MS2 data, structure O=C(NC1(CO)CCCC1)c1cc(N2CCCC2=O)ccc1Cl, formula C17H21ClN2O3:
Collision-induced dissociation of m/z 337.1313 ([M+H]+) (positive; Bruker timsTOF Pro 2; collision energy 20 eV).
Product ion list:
98.097 , 2 (C6H12N+)
222.032 , 100 (C11H9ClNO2+)
239.059 , 71 (C11H12ClN2O2+)
240.043 , 5
337.132 , 11 (C17H22ClN2O3+)
